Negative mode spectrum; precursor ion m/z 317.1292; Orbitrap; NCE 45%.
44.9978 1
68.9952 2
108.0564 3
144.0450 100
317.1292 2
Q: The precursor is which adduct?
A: [M-H]-
Q: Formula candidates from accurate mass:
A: C20H18N2O2 (-1.1 ppm), C15H19ClN6 (+1.6 ppm), C11H24ClFN2O5 (+2.2 ppm); 21 CHNOPSFCl formulas within 5 ppm
Q: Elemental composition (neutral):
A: C20H18N2O2
Q: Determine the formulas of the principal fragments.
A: 144.0450 C9H6NO-
Q: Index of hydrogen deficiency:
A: 13
Q: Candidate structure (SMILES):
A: CC1Cc2ccccc2C1NC(=O)c1c[nH]c(=O)c2ccccc12
